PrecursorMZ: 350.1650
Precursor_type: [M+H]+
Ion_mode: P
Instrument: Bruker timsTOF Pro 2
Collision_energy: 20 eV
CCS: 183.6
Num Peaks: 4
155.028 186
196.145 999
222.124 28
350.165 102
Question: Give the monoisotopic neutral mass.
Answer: 349.1572
Question: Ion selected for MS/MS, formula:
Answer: C16H24N5O2S+
Question: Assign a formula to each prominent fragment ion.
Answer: 196.145 C10H18N3O+, 155.028 C6H7N2OS+
Question: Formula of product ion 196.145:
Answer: C10H18N3O+
Question: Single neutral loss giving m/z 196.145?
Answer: C6H6N2OS
Question: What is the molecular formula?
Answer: C16H23N5O2S
Question: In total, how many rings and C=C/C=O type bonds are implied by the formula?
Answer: 8
Question: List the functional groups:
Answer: amide; piperidine
Question: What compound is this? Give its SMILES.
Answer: CNc1snc(C)c1C(=O)N1CCCC(c2noc(C(C)C)n2)C1
